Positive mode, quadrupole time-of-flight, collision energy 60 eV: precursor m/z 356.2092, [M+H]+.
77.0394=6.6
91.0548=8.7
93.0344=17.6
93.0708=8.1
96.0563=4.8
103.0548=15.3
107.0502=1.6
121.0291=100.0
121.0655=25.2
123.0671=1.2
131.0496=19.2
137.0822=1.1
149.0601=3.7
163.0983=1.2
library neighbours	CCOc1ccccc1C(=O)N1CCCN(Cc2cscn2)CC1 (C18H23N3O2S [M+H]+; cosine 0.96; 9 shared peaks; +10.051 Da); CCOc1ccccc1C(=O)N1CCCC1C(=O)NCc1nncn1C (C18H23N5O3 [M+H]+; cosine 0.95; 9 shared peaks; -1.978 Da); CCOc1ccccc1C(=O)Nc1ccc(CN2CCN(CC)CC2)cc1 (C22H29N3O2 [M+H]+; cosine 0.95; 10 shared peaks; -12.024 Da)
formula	C19H25N5O2
rdbe	10
smiles	CCOc1ccccc1C(=O)N1CCC(N(C)Cc2nccc(N)n2)C1
